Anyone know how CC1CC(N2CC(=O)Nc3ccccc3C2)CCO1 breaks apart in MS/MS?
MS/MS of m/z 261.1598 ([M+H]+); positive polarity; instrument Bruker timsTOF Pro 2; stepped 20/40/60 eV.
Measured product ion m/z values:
77.0396 4 C6H5+
79.0553 5 C6H7+
81.0709 7 C6H9+
91.0549 3 C7H7+
99.0812 2 C6H11O+
106.0658 100 C7H8N+
134.0608 3 C8H8NO+
135.0922 4 C8H11N2+
163.0874 12 C9H11N2O+
233.1658 6 C14H21N2O+
261.1606 18 C15H21N2O2+
